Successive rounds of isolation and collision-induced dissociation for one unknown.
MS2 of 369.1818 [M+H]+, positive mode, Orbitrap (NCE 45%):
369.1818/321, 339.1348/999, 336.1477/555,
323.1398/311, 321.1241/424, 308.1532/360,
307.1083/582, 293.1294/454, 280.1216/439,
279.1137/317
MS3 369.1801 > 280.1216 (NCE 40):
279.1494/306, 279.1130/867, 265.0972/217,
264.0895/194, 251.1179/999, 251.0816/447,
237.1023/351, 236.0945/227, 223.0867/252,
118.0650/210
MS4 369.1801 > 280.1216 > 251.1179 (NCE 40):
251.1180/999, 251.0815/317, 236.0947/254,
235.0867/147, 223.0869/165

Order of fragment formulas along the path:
C21H25N2O4+ -(C4H9O2)-> C17H16N2O2+ -(CHO)-> C16H15N2O+
- Which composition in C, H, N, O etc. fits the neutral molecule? C21H24N2O4
- Which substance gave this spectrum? Tubulin inhibitor 1
- Structure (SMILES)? CCOc1ccc(-c2cn(C)nc2-c2cc(OC)c(OC)c(OC)c2)cc1
